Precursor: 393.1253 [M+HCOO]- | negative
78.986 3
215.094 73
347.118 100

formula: C16H20N4O3S
precursor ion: C17H21N4O5S-
fragments: 347.118 C16H19N4O3S-, 215.094 C11H11N4O-
groups: sulfone; urea; benzene ring; pyrazole
smiles: Cc1nn(-c2ccccc2)cc1NC(=O)NC1(C)CCS(=O)(=O)C1
instrument: Bruker timsTOF Pro 2
collision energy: 20 eV
ccs: 283.9
